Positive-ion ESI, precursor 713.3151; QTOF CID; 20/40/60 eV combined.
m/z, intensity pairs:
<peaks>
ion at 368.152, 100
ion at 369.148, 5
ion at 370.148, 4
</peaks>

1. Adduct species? [2M+Na]+
2. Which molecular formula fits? C17H23N5OS
3. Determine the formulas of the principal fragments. 368.152 C17H23N5NaOS+
